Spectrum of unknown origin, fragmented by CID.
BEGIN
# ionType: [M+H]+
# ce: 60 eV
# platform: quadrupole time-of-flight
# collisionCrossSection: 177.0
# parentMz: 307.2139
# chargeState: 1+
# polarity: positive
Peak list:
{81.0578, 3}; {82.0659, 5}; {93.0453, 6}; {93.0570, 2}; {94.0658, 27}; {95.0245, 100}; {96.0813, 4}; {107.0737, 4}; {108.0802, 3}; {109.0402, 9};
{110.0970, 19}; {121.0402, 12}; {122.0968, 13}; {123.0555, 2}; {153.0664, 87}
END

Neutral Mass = 306.2056
Precursor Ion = C16H27N4O2+
Fragments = 153.0664 C7H9N2O2+; 122.0968 C8H12N+; 110.0970 C7H12N+; 95.0245 C4H3N2O+; 94.0658 C6H8N+
Formula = C16H26N4O2
Rdbe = 6
Groups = amide, methoxy, tertiary amine, piperidine, pyrrolidine, pyrazole
Smiles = COCCn1ccc(C(=O)N2CCCC3(CCN(C)C3)C2)n1
